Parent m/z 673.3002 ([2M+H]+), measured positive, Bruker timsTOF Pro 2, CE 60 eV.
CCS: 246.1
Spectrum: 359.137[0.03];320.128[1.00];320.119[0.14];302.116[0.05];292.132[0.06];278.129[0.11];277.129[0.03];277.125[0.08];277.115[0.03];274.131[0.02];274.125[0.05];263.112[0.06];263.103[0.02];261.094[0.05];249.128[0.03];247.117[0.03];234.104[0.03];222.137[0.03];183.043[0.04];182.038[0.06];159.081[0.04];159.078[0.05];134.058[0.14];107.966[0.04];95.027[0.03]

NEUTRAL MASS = 336.1474
FORMULA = C20H20N2O3
PRECURSOR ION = C40H41N4O6+
SMILES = c1(C)ccc2c(CC(=O)NCc3cccc(C(N)=O)c3)coc2c1C
